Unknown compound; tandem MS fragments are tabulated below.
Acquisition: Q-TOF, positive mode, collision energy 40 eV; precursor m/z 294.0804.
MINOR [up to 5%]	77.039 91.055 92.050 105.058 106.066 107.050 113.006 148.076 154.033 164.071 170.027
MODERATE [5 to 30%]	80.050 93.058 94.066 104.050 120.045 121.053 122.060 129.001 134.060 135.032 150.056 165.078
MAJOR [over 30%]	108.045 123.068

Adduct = [M+H]+
Formula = C14H15NO4S
Smiles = COc1ccccc1NC(=O)CS(=O)c1ccoc1C
Name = N-(2-methoxyphenyl)-2-[(2-methylfuran-3-yl)sulfinyl]acetamide
